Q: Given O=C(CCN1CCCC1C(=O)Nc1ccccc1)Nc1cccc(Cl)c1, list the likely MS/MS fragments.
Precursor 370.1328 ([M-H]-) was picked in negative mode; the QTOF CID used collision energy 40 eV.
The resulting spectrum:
-----
189.103 Th, 100 "C11H13N2O-"
92.051 Th, 49 "C6H6N-"
180.022 Th, 16 "C9H7ClNO-"
126.012 Th, 6 "C6H5ClN-"
161.072 Th, 5 "C9H9N2O-"
187.087 Th, 2 "C11H11N2O-"
-----
CCS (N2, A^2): 190.0
